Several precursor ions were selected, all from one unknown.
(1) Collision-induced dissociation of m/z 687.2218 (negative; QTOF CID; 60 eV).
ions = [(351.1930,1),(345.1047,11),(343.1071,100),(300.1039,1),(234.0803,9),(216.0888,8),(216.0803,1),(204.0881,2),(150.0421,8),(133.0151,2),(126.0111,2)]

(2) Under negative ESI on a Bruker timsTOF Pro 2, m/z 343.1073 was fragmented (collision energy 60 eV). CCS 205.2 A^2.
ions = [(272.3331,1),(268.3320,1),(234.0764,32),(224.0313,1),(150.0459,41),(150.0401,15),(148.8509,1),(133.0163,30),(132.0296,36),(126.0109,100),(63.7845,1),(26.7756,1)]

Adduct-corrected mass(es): 344.1145 from 687.2218 as [2M-H]-, 344.1146 from 343.1073 as [M-H]-.
formula: C16H17ClN6O
fragments: from the [2M-H]- precursor, 343.1071 C16H16ClN6O-; 216.0888 C10H10N5O-; 150.0421 C5H4N5O-
smiles: O=c1nc(NCC2CCN(c3ccccc3Cl)C2)[nH]c2[nH]ncc12
